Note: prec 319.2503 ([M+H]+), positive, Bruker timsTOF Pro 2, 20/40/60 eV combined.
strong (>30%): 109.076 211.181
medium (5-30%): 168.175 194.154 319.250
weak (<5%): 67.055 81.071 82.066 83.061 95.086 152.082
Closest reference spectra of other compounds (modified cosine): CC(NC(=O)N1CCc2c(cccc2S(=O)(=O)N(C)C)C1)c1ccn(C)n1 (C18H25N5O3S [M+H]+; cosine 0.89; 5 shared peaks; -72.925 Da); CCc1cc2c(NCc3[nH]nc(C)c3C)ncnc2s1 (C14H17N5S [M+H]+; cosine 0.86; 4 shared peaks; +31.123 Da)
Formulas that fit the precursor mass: C16H35N2O2P (-1.9 ppm), C17H35ClN2O (-2.4 ppm), C18H30N4O (+3.3 ppm), C17H34O5 (+7.5 ppm), C11H27FN10 (+8.2 ppm); 8 CHNOPSFCl formulas within 10 ppm
Molecular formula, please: C18H30N4O
SMILES: CC(NC(=O)N1CCCC2(CCCCC2)CC1)c1ccn(C)n1
